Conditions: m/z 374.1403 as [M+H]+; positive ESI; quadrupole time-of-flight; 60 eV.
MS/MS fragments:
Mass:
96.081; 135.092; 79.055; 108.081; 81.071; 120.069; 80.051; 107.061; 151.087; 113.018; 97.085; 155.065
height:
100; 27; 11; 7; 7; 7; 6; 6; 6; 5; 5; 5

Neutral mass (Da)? 373.1321
Key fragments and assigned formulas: 135.092 C8H11N2+, 120.069 C7H8N2+, 107.061 C6H7N2+
Give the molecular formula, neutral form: C16H19N7O2S
Q: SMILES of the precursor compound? CC1CCCc2nc(S(=O)(=O)Nc3ncn(Cc4ccncc4)n3)cn21
